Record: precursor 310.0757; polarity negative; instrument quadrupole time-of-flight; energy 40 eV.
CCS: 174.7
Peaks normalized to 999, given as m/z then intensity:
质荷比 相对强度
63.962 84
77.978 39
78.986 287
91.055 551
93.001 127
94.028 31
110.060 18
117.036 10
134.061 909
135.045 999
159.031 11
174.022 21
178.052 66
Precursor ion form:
[M-H]-
Mass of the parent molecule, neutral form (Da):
311.0827
Neutral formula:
C14H17NO5S
Q: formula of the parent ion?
C14H16NO5S-
Does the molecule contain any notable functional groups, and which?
carboxylic acid, amide, sulfone, benzene ring
Structure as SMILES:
O=C(Cc1cccc(C(=O)O)c1)NC1CCCS(=O)(=O)C1
Annotated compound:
3-{[(1,1-dioxo-1lambda6-thian-3-yl)carbamoyl]methyl}benzoic acid
